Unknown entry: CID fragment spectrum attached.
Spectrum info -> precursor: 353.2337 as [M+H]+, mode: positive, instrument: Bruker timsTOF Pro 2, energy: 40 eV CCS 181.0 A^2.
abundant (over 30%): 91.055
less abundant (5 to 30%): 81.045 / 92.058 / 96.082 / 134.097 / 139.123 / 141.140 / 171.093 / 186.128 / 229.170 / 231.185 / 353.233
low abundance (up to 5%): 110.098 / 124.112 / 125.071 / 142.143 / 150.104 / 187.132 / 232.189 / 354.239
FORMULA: C21H28N4O
SMILES: CC12CN(Cc3ccccc3)CC1(C)CN(C(=O)CCc1cn[nH]c1)C2
